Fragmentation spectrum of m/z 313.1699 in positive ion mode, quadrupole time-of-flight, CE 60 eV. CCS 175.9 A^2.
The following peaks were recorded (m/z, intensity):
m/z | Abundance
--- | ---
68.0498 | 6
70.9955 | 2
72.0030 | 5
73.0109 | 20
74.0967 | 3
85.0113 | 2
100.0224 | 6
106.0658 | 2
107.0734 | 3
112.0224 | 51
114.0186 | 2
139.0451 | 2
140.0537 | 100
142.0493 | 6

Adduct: [M+H]+
Precursor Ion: C14H25N4O2S+
Fragments: 140.0537 C7H10NS+, 112.0224 C5H6NS+, 100.0224 C4H6NS+, 74.0967 C4H12N+, 68.0498 C4H6N+
Formula: C14H24N4O2S
Rdbe: 5
Smiles: CCC(NC(=O)NCC(=O)NCC(C)C)c1nc(C)cs1
